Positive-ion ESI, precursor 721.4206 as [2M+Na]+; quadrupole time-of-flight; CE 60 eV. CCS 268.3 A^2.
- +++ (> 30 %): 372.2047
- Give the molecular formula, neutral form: C22H27N3O
